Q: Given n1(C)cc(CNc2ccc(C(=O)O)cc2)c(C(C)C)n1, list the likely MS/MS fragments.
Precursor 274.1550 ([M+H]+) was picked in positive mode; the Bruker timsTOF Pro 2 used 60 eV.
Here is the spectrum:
**tall (above 30% of base peak)** 68.050, 77.039 [C6H5+], 79.054 [C6H7+], 83.061 [C4H7N2+], 95.061 [C5H7N2+], 109.077 [C6H9N2+], 123.092 [C7H11N2+], 150.055 [C8H8NO2+]
